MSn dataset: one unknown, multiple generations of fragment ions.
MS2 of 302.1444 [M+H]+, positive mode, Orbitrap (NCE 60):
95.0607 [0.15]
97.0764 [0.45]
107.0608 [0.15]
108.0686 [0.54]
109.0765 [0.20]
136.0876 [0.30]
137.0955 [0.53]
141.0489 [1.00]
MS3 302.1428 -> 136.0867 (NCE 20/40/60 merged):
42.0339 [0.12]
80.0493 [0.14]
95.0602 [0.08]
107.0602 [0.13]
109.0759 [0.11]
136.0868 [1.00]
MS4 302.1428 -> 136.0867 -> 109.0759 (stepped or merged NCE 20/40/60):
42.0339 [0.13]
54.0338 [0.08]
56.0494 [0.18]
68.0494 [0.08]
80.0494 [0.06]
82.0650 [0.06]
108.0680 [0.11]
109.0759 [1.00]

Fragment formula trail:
C15H20N5S+ -(C8H10N2S)-> C7H10N3+ -(CHN)-> C6H9N2+
formula	C15H19N5S
smiles	Cc1ccc(NC(=S)NN(C)c2nc(C)cnc2C)cc1
